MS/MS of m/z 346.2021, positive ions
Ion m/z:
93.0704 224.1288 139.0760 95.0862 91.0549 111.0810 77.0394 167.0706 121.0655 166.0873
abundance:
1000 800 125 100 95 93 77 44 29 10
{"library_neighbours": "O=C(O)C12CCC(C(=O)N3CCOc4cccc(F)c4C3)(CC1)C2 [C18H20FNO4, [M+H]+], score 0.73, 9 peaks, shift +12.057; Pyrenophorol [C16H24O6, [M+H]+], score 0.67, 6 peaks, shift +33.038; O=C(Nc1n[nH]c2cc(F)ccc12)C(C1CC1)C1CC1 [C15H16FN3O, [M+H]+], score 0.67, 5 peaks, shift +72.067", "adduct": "[M+H]+", "formula": "C20H27NO4", "precursor_ion": "C20H28NO4+", "fragments": "224.1288 C12H18NO3+; 139.0760 C8H11O2+; 95.0862 C7H11+; 93.0704 C7H9+; 91.0549 C7H7+", "smiles": "Cc1cccc(C)c1OCC(C)NC(=O)C12CCC(C(=O)O)(CC1)C2", "instrument": "Bruker timsTOF Pro 2", "collision_energy": "40 eV", "ccs": "188.3"}
